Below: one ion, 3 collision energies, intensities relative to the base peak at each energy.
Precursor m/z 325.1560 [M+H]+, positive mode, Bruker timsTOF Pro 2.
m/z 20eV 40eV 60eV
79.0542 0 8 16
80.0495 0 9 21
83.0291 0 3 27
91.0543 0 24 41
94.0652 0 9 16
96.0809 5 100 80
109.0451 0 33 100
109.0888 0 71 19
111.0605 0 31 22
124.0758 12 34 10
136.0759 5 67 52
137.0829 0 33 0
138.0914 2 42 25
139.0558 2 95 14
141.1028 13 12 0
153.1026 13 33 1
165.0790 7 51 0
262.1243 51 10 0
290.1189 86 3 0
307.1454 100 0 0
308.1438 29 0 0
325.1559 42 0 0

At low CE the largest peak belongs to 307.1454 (C16H20FN2O3+); by high CE, 109.0451 (C7H6F+) is largest.
What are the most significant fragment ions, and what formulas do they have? 307.1454 C16H20FN2O3+; 290.1189 C16H17FNO3+; 262.1243 C15H17FNO2+; 165.0790 C9H11NO2+; 153.1026 C8H13N2O+; 141.1028 C7H13N2O+; 139.0558 C8H8FO+; 138.0914 C8H12NO+. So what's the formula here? C16H21FN2O4. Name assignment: 2-{1-[2-(2-fluoro-5-methylphenoxy)acetyl]-3-hydroxypiperidin-3-yl}acetamide. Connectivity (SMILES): Cc1ccc(F)c(OCC(=O)N2CCCC(O)(CC(N)=O)C2)c1.
